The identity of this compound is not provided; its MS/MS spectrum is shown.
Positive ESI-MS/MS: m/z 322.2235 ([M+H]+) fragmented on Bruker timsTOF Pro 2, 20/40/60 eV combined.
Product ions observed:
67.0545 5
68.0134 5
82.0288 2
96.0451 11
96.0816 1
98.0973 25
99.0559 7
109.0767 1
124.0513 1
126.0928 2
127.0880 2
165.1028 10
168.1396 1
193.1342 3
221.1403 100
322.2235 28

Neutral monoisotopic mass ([M+H]+): 322.2235 - 1.0073 = 321.2162 Da
Got 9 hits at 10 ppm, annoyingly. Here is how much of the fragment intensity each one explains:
C16H27N5O2 -0.8 ppm, 100%
C11H28ClN9 +1.9 ppm, 86%
C13H28FN5O3 -4.3 ppm, 90%
C14H26F3N5 +6.8 ppm, 83%
The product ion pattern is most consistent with C16H27N5O2 (mass error -0.8 ppm, RDBE 6).
My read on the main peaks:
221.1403 C11H17N4O+, loss of C5H11NO
165.1028 C9H13N2O+, loss of C7H15N3O
98.0973 C6H12N+, loss of C10H16N4O2
96.0451 C5H6NO+, loss of C11H22N4O
68.0134 C3H2NO+, loss of C13H26N4O
Structural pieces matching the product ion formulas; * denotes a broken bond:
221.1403 *C1CCCC1N(C)C(=O)c1cnnn1CC
98.0973 *C1CCCC1N(*)C
Assigned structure CCn1nncc1C(=O)N(C)C1CCCC1N1CCC(OC)C1; molecular formula C16H27N5O2.
